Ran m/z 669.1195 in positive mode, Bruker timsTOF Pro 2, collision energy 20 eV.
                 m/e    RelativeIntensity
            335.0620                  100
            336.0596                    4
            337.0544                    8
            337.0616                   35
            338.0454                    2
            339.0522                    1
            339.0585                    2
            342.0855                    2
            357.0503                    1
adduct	[2M+H]+
formula	C13H16ClFN2O3S
